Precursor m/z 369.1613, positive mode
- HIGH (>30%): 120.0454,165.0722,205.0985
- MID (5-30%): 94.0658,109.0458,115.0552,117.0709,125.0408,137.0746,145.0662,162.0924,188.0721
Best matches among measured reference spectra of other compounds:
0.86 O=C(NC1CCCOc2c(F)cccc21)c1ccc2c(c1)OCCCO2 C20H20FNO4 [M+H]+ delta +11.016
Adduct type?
[M+H]+
Computed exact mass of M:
368.1536
Possible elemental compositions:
C21H21FN2O3 (+1.1 ppm), C8H24Cl2F2N10 (+2.6 ppm), C16H27F3N2S2 (-7.5 ppm); 85 CHNOPSFCl formulas within 10 ppm
So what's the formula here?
C21H21FN2O3
Precursor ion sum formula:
C21H22FN2O3+
What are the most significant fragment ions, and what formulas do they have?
165.0722 C10H10FO+, 137.0746 C9H10F+, 125.0408 C7H6FO+, 109.0458 C7H6F+
Top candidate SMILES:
O=C(NC1CCCOc2c(F)cccc21)c1ccc(NC(=O)C2CC2)cc1
Name:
4-cyclopropaneamido-N-(9-fluoro-2,3,4,5-tetrahydro-1-benzoxepin-5-yl)benzamide
MS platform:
Bruker timsTOF Pro 2
Which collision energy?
40 eV
CCS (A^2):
196.4
